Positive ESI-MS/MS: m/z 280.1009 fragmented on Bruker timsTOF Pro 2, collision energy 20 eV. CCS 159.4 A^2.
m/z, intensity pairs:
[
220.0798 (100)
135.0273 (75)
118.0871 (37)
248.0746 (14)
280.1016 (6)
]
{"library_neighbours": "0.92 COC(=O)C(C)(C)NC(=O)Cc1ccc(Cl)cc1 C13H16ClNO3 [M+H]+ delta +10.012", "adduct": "[M+H]+", "formula": "C14H17NO3S", "smiles": "COC(=O)C(C)(C)NC(=O)C1Cc2ccccc2S1", "name": "methyl 2-[(2,3-dihydro-1-benzothiophen-2-yl)formamido]-2-methylpropanoate"}
